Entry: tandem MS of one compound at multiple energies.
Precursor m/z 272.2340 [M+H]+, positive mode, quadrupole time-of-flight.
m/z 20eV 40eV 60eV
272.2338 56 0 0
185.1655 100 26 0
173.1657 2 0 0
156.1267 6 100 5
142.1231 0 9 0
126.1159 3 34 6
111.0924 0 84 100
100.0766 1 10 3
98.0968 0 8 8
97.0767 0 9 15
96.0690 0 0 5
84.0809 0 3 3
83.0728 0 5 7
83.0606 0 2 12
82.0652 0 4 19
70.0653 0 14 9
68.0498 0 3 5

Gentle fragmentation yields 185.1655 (C10H21N2O+) as the main ion, while stronger fragmentation makes 111.0924 (C6H11N2+) the main ion.
{"formula": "C14H29N3O2", "smiles": "CCC1CN(CCC(=O)N(C)C)CCN1CCOC", "name": "3-[3-ethyl-4-(2-methoxyethyl)piperazin-1-yl]-N,N-dimethylpropanamide"}
